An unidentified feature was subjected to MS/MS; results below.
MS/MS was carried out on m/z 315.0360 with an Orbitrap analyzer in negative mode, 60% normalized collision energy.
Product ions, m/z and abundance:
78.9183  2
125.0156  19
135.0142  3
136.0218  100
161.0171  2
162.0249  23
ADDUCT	[M-H]-
NEUTRAL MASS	316.0437
PRECURSOR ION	C16H12ClN2OS-
FRAGMENTS	135.0142 C7H5NS-
FORMULA	C16H13ClN2OS
RDBE	11
GROUPS	amide, nitrile, benzene ring, thiophene, aryl chloride
SMILES	c1cc(Cl)ccc1CC(=O)Nc1sc2c(c1C#N)CCC2
